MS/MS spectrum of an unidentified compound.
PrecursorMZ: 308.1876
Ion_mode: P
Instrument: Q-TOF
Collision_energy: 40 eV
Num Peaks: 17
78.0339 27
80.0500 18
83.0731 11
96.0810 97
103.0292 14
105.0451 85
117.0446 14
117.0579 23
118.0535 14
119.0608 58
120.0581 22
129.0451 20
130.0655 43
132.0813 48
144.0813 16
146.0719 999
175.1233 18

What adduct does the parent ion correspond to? [M+H]+. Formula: C18H21N5. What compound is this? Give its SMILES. CN(CC1CCN(C)C1c1cccnc1)c1ncccc1C#N. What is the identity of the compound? 2-[methyl({[(2R,3S)-1-methyl-2-(pyridin-3-yl)pyrrolidin-3-yl]methyl})amino]pyridine-3-carbonitrile.
